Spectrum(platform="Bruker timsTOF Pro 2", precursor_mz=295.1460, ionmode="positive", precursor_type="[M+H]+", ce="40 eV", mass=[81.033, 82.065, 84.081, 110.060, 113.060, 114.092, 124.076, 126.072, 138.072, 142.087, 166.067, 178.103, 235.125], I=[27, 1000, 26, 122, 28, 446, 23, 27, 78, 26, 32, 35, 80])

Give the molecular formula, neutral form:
C15H19FN2O3
Report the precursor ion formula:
C15H20FN2O3+
The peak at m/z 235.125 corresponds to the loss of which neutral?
C2H4O2
Name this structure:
methyl 1-({[(3-fluoro-4-methylphenyl)carbamoyl]methyl}amino)cyclobutane-1-carboxylate
What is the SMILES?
COC(=O)C1(NCC(=O)Nc2ccc(C)c(F)c2)CCC1
